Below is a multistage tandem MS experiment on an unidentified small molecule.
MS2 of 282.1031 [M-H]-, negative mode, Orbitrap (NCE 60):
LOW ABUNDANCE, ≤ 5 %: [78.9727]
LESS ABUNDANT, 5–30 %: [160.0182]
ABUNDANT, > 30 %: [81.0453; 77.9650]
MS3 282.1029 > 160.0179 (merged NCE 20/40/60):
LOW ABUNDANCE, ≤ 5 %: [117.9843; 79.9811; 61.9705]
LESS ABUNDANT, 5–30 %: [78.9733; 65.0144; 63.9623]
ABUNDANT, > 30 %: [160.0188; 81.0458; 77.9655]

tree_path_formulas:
C11H16N5O2S- -(C7H10N2)-> C4H6N3O2S-
Question: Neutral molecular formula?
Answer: C11H17N5O2S
Question: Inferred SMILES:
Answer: c1nn(C)cc1S(=O)(=O)NC(C)c1cnn(C)c1C
